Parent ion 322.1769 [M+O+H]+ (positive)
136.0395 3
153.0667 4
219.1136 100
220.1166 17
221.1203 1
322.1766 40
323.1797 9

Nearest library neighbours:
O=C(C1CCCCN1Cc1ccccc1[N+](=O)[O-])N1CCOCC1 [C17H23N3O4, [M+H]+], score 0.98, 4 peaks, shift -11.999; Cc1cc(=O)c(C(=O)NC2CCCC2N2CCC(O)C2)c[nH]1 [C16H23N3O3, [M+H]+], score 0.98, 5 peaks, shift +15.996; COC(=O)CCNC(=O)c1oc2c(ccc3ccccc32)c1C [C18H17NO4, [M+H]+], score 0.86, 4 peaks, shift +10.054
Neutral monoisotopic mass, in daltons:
305.1739
Molecular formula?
C16H23N3O3
Calc. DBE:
7
Substructure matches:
amide; alcohol; tertiary amine; pyrrolidine
Can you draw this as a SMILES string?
O=C(NC1CCCC1N1CCC(O)C1)c1ocnc1C1CC1
MS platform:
Bruker timsTOF Pro 2
Collision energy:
20 eV
CCS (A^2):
178.0
